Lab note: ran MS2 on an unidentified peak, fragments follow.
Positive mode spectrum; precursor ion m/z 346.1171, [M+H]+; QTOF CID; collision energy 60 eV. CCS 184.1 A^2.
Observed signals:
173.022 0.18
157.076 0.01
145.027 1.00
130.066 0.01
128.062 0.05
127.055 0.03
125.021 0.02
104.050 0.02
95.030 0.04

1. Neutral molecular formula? C18H14F3N3O
2. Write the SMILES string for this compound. Cc1n[nH]c(-c2ccccc2)c1NC(=O)c1cccc(C(F)(F)F)c1
